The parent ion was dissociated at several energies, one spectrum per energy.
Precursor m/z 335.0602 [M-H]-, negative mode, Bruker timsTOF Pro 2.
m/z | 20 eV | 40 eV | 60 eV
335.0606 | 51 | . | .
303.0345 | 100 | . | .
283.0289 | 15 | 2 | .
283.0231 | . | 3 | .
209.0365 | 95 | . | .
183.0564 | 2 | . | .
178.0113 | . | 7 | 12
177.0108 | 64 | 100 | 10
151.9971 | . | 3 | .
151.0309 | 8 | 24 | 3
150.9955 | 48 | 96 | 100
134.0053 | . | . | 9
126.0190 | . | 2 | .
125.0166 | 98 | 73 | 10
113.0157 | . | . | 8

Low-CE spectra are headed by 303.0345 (C15H9ClFN2O2-); high-CE spectra are headed by 150.9955 (C8H4ClO-).
Q: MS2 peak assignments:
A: 303.0345 C15H9ClFN2O2-, 209.0365 C9H6FN2O3-, 177.0108 C8H2FN2O2-, 151.0309 C7H4FN2O-, 150.9955 C8H4ClO-, 125.0166 C7H6Cl-
Q: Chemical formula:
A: C16H14ClFN2O3
Q: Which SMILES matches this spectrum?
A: COC(=O)Nc1cc(NC(=O)Cc2ccc(Cl)cc2)ccc1F
Q: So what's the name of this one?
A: methyl N-{5-[2-(4-chlorophenyl)acetamido]-2-fluorophenyl}carbamate
